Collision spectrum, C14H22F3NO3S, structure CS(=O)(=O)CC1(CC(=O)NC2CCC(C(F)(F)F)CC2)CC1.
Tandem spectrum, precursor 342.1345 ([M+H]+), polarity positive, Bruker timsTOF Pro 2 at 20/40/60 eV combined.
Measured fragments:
mz[81.002] = 0.08
mz[83.050] = 0.05
mz[84.058] = 0.03
mz[91.055] = 0.04
mz[109.046] = 0.10
mz[111.062] = 0.18
mz[131.068] = 0.29
mz[147.048] = 0.38
mz[151.074] = 0.14
mz[168.100] = 0.19
mz[175.043] = 0.37
mz[262.142] = 0.26
mz[342.135] = 1.00
